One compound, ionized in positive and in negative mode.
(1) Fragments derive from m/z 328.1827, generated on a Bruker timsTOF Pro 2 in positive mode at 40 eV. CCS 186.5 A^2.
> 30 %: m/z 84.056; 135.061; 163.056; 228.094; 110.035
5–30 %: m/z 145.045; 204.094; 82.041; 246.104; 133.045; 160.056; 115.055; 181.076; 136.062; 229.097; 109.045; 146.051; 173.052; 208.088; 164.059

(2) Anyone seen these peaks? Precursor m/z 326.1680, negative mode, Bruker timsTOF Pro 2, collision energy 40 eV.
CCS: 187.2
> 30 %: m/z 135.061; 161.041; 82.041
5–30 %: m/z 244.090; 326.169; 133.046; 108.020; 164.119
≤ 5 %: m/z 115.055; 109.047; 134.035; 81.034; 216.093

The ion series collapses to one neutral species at 327.1754 from 328.1827 as [M+H]+, 327.1753 from 326.1680 as [M-H]-.
Question: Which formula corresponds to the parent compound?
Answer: C19H22FN3O
Question: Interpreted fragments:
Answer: from the [M+H]+ precursor, 228.094 C13H11FN3+, 163.056 C10H8FO+, 135.061 C9H8F+, 110.035 C4H4N3O+, 84.056 C3H6N3+
Question: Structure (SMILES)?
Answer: O=C(Nc1ccnn1C1CCCCC1)C1CC1c1cccc(F)c1
